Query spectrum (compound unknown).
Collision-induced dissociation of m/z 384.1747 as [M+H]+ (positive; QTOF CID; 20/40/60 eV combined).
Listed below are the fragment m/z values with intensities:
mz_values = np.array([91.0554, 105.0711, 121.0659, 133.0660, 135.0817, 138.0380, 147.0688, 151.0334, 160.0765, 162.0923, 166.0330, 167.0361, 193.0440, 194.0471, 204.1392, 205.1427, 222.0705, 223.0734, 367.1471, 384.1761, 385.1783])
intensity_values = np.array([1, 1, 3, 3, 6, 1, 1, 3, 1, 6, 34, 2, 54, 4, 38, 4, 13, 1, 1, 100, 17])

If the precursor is [M+H]+, then M = 384.1747 - 1.0073 = 383.1674 Da.
10 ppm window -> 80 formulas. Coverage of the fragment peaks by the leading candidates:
C18H26FN3O3S -1.2 ppm, 77%
C21H25N3O2S +1.8 ppm, 77%
C13H21N9O5 +2.2 ppm, 75%
C9H25F3N7O4P +4.3 ppm, 66%
Fragment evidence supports C21H25N3O2S and C18H26FN3O3S equally; accepted formula C21H25N3O2S at +1.8 ppm with RDBE 11.
Taking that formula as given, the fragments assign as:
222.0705 C10H12N3OS+, loss of C11H14O
204.1392 C13H18NO+, loss of C8H8N2OS
193.0440 C9H9N2OS+, loss of C12H17NO
162.0923 C10H12NO+, loss of C11H14N2OS
135.0817 C9H11O+, loss of C12H15N3OS
Annotation: CCCOc1ccc2c(c1)CCN(Cc1nc3sc(C)c(C)c3c(=O)[nH]1)C2, C21H25N3O2S
